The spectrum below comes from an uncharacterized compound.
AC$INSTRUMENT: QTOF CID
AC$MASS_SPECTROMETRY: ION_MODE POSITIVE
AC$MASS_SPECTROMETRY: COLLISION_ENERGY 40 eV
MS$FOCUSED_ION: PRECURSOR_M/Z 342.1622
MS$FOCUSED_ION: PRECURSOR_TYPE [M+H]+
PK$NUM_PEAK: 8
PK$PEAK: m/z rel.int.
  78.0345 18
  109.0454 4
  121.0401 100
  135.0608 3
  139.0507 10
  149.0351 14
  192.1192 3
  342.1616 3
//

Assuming [M+H]+, subtracting the adduct gives 342.1622 - 1.0073 = 341.1549 Da for the neutral.
Formula: C19H20FN3O2, +2.8 ppm, RDBE 11 (one of 44 candidates at 10 ppm).
Main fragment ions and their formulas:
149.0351 C7H5N2O2+, loss of C12H16FN
121.0401 C6H5N2O+, loss of C13H16FNO
109.0454 C7H6F+, loss of C12H15N3O2; fluorobenzyl
Which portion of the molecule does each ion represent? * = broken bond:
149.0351 *C(=O)c1ccc(C(N)=O)cn1
121.0401 *c1ccc(C(N)=O)cn1
109.0454 *Cc1cccc(F)c1
Record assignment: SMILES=c1ccc(CC2CCN(C(=O)c3ccc(C(N)=O)cn3)CC2)cc1F; formula=C19H20FN3O2
